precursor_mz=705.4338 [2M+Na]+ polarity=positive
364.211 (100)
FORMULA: C19H27N5O
FRAGMENTS: 364.211 C19H27N5NaO+
INSTRUMENT: Bruker timsTOF Pro 2
COLLISION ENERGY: 20/40/60 eV combined
CCS: 263.3
